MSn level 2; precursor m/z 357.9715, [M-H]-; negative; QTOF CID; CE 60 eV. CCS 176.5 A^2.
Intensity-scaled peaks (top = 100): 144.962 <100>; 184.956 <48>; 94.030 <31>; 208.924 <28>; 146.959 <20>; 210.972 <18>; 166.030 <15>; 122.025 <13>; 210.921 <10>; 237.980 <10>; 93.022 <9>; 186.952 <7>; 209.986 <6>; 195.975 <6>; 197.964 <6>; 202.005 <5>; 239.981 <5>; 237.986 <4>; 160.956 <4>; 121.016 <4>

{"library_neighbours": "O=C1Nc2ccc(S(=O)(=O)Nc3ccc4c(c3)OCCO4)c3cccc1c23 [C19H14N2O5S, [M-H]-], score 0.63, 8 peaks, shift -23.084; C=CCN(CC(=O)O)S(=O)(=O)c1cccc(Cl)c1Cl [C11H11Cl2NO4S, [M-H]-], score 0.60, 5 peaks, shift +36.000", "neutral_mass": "358.9786", "formula": "C14H11Cl2NO4S", "fragments": "208.924 C6H3Cl2O2S-; 144.962 C6H3Cl2-; 122.025 C6H4NO2-; 121.016 C6H3NO2-; 94.030 C5H4NO-; 93.022 C5H3NO-", "smiles": "S(=O)(=O)(Nc1ccc2c(c1)OCCO2)c1cc(Cl)cc(Cl)c1"}
